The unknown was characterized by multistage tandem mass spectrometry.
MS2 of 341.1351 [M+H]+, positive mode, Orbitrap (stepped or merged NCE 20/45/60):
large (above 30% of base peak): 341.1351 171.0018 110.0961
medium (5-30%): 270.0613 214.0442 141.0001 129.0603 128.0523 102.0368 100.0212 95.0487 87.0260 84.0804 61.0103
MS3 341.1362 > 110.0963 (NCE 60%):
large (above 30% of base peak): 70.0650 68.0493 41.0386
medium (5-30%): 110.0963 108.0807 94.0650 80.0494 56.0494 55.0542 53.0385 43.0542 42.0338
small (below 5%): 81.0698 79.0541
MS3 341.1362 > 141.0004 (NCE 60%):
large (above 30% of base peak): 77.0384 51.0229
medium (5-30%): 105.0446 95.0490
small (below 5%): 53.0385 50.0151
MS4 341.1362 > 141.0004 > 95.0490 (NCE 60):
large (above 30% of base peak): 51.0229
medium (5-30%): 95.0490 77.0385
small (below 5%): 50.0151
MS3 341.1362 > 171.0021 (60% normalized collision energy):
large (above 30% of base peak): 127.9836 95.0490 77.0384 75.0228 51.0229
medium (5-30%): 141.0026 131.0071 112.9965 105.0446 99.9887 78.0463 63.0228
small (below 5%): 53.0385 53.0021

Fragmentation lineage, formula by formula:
C16H25N2O2S2+ -(C9H13NO2S2)-> C7H12N+
C16H25N2O2S2+ -(C10H20N2S)-> C6H5O2S+
C16H25N2O2S2+ -(C7H22O2S)-> C9H3N2S+
Question: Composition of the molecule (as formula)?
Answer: C16H24N2O2S2
Question: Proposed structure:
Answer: O=S(=O)(c1ccccc1)N1CCCSCC1CN1CCCC1
